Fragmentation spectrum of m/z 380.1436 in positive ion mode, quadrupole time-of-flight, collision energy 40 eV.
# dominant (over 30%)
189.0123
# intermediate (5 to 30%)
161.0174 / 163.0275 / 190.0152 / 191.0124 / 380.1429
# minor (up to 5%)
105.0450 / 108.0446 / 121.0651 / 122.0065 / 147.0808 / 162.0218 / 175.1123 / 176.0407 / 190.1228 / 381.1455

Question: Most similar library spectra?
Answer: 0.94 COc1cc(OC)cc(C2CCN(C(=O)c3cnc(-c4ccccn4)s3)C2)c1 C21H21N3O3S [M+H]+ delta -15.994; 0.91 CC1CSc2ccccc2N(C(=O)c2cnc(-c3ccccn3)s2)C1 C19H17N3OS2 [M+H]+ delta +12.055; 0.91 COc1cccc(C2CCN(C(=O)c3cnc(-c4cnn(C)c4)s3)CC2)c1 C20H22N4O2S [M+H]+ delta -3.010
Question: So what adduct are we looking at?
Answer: [M+H]+
Question: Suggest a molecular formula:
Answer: C21H21N3O2S
Question: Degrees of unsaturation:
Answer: 13
Question: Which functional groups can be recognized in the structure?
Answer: amide; methoxy; benzene ring; pyridine; piperidine; thiazole
Question: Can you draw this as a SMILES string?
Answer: COc1cccc(C2CCN(C(=O)c3cnc(-c4ccccn4)s3)CC2)c1
